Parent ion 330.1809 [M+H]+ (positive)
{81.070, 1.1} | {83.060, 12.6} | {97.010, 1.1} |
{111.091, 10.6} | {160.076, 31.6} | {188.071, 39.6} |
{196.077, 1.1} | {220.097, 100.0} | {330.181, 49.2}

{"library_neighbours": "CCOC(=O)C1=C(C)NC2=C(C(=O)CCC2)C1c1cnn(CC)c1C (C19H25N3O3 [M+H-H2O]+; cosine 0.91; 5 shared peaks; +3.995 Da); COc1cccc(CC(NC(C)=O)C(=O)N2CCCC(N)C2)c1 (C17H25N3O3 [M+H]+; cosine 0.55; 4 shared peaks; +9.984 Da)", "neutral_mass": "329.1739", "formula": "C18H23N3O3", "smiles": "CCn1cc(C2C(C(=O)OC)=C(C)NC3=C2C(=O)CCC3)c(C)n1", "instrument": "Orbitrap ID-X", "collision_energy": "NCE 20/30/60 merged"}
